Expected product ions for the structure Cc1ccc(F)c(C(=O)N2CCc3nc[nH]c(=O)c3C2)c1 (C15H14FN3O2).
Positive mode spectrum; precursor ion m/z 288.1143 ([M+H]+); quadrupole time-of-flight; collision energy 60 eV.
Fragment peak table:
strong (>30%): 83.0295 109.0454 137.0408
medium (5-30%): 68.0493 80.0501 96.0455 123.0563
weak (<5%): 89.0385 95.0600 95.0629 108.0440
Ion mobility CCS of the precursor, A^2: 167.8
